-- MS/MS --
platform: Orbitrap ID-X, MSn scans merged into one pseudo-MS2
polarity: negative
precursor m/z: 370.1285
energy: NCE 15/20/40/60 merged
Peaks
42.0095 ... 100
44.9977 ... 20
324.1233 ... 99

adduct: [M+HCOO]-
formula: C14H20ClN5O2
fragments: 324.1233 C14H19ClN5O2-
smiles: CCCCn1nnnc1NCc1cc(Cl)c(OC)c(OC)c1
name: 1-butyl-N-(3-chloro-4,5-dimethoxybenzyl)-1H-tetrazol-5-amine
